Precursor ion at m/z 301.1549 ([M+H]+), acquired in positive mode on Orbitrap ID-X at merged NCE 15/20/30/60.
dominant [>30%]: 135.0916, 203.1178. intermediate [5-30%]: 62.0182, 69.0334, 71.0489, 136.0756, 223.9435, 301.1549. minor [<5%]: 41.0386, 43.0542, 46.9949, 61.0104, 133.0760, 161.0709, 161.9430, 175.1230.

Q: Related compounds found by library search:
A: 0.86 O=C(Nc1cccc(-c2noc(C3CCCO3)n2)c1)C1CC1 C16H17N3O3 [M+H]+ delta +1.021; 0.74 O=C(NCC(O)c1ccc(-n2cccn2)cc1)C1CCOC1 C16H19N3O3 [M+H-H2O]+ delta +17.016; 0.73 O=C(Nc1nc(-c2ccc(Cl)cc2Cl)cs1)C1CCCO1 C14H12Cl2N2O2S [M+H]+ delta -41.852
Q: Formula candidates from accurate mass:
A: C9H22ClFN6O2 (-0.2 ppm), C17H20N2O3 (+0.8 ppm), C11H26Cl2N4O (-2.5 ppm), C12H21ClN6O (+3.6 ppm), C14H27ClF2S (-4.6 ppm); 16 CHNOPSFCl formulas within 5 ppm
Q: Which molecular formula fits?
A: C17H20N2O3
Q: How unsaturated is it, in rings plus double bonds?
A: 9
Q: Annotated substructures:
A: amide, benzene ring
Q: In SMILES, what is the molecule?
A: O=C(Nc1ccc2c(c1)N(C(=O)C1CCCO1)CC2)C1CC1
